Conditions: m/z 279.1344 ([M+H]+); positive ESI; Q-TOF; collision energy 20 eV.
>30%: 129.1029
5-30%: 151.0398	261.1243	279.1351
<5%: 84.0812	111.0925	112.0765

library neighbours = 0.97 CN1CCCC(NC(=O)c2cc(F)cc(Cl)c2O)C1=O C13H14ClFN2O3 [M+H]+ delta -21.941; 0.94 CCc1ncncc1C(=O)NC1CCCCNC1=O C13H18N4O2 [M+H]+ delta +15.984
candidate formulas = C14H24ClFS (0.0 ppm), C14H18N2O4 (+1.7 ppm), C7H15F5N6 (-2.6 ppm), C17H17F3 (-4.0 ppm), C12H23FN2S2 (-5.6 ppm); 19 CHNOPSFCl formulas within 10 ppm
formula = C14H18N2O4
precursor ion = C14H19N2O4+
neutral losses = H2O (water) to 261.1243
groups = amide, lactam, phenol, methoxy, benzene ring
smiles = COc1ccc(O)c(C(=O)NC2CCCN(C)C2=O)c1
